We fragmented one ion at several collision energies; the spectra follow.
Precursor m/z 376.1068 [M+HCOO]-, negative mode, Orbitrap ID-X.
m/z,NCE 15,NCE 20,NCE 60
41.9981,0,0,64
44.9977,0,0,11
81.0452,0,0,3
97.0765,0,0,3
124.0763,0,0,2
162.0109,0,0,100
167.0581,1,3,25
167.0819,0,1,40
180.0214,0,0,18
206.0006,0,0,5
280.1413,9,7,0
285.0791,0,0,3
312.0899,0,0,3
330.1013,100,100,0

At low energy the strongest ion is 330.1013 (C17H17ClN3O2-), but at high energy 162.0109 (C9H5ClN-) outgrows it.
Fragments: 330.1013 C17H17ClN3O2-, 167.0819 C8H11N2O2-, 162.0109 C9H5ClN-, 41.9981 CNO-
Formula: C17H18ClN3O2
Smiles: NC(=O)C1(NC(=O)c2ccc(Cl)c3ncccc23)CCCCC1
Name: N-(1-carbamoylcyclohexyl)-8-chloroquinoline-5-carboxamide
